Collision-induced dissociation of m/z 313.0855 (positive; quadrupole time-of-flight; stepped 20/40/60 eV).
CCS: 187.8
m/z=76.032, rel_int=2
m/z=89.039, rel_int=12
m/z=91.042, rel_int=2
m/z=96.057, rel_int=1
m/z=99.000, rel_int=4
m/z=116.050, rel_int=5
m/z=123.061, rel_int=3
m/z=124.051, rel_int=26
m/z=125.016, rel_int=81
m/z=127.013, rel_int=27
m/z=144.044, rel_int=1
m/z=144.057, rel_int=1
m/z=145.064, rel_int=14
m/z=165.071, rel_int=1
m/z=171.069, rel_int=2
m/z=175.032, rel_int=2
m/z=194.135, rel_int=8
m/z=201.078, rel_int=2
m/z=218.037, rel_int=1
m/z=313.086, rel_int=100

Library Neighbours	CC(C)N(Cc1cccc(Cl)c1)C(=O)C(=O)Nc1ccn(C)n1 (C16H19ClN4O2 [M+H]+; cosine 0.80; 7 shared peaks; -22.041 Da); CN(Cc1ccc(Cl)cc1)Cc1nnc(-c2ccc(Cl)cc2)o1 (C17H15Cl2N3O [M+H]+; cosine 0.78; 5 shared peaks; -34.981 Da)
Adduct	[M+H]+
Formula	C16H13ClN4O
Fragments	125.016 C7H6Cl+; 116.050 C8H6N+; 89.039 C7H5+
Smiles	O=C(NCc1ccc(Cl)cc1)c1cccc(-n2ccnn2)c1
Name	N-[(4-chlorophenyl)methyl]-3-(1H-1,2,3-triazol-1-yl)benzamide
